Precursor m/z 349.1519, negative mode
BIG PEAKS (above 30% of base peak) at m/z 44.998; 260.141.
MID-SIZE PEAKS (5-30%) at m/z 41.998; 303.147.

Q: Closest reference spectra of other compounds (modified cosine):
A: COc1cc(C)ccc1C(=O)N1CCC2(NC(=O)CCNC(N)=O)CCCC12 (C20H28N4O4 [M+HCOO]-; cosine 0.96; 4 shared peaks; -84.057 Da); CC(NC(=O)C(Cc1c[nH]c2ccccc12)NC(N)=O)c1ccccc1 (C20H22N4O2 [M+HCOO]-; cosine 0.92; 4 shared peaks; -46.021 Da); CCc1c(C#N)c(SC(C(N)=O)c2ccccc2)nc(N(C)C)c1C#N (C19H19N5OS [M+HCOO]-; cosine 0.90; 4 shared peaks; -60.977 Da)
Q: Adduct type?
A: [M+HCOO]-
Q: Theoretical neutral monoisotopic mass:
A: 304.1535
Q: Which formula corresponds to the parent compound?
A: C15H20N4O3
Q: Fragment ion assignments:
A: 303.147 C15H19N4O3-; 260.141 C14H18N3O2-; 41.998 CNO-
Q: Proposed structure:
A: Cc1ccc(N2CCC(NC(=O)C(C)NC(N)=O)C2=O)cc1
Q: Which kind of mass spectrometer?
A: Orbitrap ID-X
Q: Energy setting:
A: NCE 20
